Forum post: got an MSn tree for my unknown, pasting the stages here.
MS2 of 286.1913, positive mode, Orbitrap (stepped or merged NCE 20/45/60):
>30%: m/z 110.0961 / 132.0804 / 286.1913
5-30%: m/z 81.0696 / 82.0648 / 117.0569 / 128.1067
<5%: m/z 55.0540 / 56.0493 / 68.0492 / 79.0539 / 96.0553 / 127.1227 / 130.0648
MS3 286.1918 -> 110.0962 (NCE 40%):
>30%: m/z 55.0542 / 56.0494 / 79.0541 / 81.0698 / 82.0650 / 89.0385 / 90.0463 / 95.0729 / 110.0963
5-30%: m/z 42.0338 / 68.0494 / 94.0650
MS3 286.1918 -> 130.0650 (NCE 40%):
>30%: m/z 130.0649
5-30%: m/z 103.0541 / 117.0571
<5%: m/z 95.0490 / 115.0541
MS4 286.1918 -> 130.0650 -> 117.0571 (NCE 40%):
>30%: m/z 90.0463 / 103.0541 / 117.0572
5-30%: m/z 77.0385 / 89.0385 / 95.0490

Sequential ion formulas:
C17H24N3O+ -(C10H12N2O)-> C7H12N+
C17H24N3O+ -(C8H16N2O)-> C9H8N+ -(CH)-> C8H7N+
Name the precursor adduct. [M+H]+
Formula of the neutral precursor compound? C17H23N3O
Structure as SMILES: O=C(NC1CN2CCC1CC2)C1CCNc2ccccc21
